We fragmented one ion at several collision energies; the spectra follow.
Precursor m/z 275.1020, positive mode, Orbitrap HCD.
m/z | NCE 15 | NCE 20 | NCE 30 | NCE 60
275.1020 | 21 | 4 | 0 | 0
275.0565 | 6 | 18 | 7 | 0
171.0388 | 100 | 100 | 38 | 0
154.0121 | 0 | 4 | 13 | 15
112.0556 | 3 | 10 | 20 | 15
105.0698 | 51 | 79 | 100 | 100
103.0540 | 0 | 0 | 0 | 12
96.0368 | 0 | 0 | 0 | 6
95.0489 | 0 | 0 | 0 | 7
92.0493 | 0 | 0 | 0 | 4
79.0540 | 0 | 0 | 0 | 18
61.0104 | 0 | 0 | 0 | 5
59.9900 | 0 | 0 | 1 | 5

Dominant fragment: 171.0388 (C7H8FN2S+) at low energy, 105.0698 (C8H9+) at high energy.
adduct: [M+H]+
fragments: 171.0388 C7H8FN2S+, 154.0121 C7H5FNS+, 112.0556 C6H7FN+, 105.0698 C8H9+, 103.0540 C8H7+, 79.0540 C6H7+
formula: C15H15FN2S
name: N-(4-fluorophenyl)-N'-(1-phenylethyl)thiourea
smiles: CC(NC(=S)Nc1ccc(F)cc1)c1ccccc1
